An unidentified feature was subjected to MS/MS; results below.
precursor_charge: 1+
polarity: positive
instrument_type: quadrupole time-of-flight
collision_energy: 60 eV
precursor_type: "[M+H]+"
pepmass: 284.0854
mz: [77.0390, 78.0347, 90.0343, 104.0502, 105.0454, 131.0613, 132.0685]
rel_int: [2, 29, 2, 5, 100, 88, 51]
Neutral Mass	283.0779
Formula	C15H13N3OS
Groups	amide, thioether, benzene ring, pyridine, imidazole
Smiles	NC(=O)c1ccc(SCc2cn3ccccc3n2)cc1
